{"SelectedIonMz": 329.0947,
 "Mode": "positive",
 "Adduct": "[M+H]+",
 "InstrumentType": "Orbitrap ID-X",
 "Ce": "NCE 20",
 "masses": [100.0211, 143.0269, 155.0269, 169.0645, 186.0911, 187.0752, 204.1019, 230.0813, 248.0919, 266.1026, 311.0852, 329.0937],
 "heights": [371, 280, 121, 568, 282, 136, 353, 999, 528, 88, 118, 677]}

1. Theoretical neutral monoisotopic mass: 328.0882
2. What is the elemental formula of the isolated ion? C17H17N2O3S+
3. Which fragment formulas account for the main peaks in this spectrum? 230.0813 C13H12NO3+; 204.1019 C12H14NO2+; 187.0752 C12H11O2+; 186.0911 C12H12NO+; 169.0645 C12H9O+; 155.0269 C6H7N2OS+; 143.0269 C5H7N2OS+; 100.0211 C4H6NS+
4. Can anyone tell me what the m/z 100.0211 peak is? C4H6NS+
5. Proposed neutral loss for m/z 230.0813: C4H5NS
6. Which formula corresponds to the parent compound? C17H16N2O3S
7. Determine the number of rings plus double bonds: 11
8. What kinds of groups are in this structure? lactone; urea; benzene ring; piperidine; thiophene
9. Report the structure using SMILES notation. O=C1OC2(CCN(C(=O)Nc3cccs3)CC2)c2ccccc21
